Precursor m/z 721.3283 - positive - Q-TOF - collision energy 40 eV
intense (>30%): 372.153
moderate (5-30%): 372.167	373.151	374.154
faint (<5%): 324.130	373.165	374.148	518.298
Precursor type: [2M+Na]+. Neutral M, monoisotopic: 349.1685. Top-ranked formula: C15H23N7OS.
